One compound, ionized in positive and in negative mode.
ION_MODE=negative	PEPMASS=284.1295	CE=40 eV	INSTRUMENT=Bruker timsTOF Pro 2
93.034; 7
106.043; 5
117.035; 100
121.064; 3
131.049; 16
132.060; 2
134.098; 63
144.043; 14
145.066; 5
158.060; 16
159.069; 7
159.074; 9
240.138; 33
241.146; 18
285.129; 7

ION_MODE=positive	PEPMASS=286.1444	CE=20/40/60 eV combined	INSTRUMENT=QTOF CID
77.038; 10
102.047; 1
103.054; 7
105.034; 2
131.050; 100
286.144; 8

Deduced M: 285.1368 from 284.1295 as [M-H]-; 285.1371 from 286.1444 as [M+H]+.
State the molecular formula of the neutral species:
C17H19NO3
Fragment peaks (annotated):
from the [M+H]+ precursor, 131.050 C9H7O+; 103.054 C8H7+; 77.038 C6H5+
Name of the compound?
(3aS,6aR)-2-[(1-benzofuran-2-yl)methyl]-octahydrocyclopenta[c]pyrrole-3a-carboxylic acid
Canonical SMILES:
O=C(O)C12CCCC1CN(Cc1cc3ccccc3o1)C2
